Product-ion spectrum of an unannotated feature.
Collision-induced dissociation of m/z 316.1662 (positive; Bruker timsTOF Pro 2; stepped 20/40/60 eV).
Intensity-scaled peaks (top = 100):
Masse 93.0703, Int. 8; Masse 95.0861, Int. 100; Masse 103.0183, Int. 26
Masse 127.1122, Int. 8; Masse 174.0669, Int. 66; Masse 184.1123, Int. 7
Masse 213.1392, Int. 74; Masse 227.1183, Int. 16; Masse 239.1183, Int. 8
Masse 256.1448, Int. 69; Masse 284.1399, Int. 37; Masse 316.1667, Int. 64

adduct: [M+H]+
neutral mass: 315.1583
precursor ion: C17H22N3O3+
formula: C17H21N3O3
rdbe: 9
groups: amide; methoxy; benzene ring
smiles: COCCC1(c2nc(-c3ccc(C(N)=O)cc3)no2)CCCC1
